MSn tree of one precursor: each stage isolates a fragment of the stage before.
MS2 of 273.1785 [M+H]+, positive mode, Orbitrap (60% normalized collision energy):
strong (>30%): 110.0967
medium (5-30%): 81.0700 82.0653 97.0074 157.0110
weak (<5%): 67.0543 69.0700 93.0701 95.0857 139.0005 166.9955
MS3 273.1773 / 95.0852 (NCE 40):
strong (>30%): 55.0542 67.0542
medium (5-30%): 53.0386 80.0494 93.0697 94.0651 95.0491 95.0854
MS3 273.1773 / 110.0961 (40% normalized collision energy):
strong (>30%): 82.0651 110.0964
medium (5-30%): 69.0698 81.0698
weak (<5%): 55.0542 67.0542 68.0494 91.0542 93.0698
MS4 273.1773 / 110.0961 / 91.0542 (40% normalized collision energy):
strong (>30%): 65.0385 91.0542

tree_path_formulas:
C14H23F2N2O+, minus C7H12F2N2O gives C7H11+
C14H23F2N2O+, minus C7H11F2NO gives C7H12N+, minus H5N gives C7H7+
FORMULA	C14H22F2N2O
SMILES	CC1(CNC(=O)C23CCCC2NCC3)CC(F)(F)C1
